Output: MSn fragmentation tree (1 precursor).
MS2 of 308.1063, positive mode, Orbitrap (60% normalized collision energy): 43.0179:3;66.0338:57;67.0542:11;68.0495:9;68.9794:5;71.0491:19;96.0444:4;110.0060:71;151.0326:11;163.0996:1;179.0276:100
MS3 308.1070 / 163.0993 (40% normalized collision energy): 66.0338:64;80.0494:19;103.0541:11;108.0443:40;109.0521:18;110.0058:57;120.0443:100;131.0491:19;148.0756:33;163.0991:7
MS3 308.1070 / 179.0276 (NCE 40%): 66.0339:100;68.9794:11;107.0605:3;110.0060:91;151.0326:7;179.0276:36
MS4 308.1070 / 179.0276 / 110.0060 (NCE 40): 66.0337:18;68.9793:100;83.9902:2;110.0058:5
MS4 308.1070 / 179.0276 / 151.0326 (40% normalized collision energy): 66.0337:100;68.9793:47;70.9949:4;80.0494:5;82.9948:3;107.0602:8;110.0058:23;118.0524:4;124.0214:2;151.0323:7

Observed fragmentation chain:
C14H18N3O3S+, minus C6H11NO2 gives C8H7N2OS+, minus CO gives C7H7N2S+
What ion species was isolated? [M+H]+. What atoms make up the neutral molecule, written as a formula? C14H17N3O3S. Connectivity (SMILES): Cc1nn(C)c2sc(C(=O)N3CCC(CC(=O)O)C3)cc12.
